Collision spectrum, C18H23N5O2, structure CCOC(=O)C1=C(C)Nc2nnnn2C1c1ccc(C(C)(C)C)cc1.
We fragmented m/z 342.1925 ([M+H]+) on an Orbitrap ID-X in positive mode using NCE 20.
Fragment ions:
BIG PEAKS [above 30% of base peak]:
57.0696 [C4H9+] 184.0868 [C11H10N3+] 212.0818 240.1493 257.1535 [C17H21O2+] 268.1447 342.1924 [C18H24N5O2+]
MID-SIZE PEAKS [5-30%]:
188.0704 211.1117 [C15H15O+] 229.1222 [C15H17O2+] 286.1554 296.1506 [C16H18N5O+]
